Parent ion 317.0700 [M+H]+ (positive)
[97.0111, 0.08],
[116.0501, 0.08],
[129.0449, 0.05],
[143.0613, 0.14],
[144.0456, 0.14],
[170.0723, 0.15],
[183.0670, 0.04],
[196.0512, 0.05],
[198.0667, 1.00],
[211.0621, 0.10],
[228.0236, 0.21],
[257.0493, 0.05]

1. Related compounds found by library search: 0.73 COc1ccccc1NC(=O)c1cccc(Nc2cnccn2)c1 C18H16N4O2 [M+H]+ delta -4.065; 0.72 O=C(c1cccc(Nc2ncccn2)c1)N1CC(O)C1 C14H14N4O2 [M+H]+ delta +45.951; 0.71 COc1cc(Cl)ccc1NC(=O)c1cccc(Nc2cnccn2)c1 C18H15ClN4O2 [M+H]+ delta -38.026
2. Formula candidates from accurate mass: C14H12N4O3S (-0.9 ppm), C14H15ClF2N2S (+4.7 ppm), C12H17N2O4PS (-6.1 ppm), C9H10ClFN8O2 (+8.8 ppm), C9H18FN2O5PS (-9.8 ppm); 74 CHNOPSFCl formulas within 10 ppm
3. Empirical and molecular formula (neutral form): C14H12N4O3S
4. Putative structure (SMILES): COC(=O)CSc1nc2c(cnn2-c2ccccc2)c(=O)[nH]1
5. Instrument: Bruker timsTOF Pro 2
6. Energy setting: 40 eV
7. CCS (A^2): 164.3
